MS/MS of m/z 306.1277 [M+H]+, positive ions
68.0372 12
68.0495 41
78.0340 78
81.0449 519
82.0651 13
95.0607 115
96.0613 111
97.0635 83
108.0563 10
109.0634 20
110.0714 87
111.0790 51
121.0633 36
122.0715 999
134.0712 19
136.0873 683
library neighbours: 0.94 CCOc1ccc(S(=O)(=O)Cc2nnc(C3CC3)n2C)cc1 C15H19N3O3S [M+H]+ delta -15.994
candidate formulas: C12H20FN3O3S (-1.7 ppm), C15H19N3O2S (+2.1 ppm), C14H24ClNO2S (-3.9 ppm), C10H17F2N7S (-9.8 ppm); 40 CHNOPSFCl formulas within 10 ppm
formula: C15H19N3O2S
smiles: COCc1ccc(S(=O)Cc2nnc(C3CC3)n2C)cc1
instrument: Bruker timsTOF Pro 2
collision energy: 60 eV
ccs: 166.1
